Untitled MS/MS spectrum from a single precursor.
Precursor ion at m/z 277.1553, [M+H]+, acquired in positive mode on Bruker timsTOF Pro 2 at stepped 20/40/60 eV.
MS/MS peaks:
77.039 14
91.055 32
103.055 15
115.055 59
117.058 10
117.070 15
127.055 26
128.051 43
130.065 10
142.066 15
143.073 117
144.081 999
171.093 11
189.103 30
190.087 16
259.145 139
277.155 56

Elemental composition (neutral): C15H20N2O3
Structure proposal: Cc1cn(CC(=O)NC(C)(CO)CO)c2ccccc12
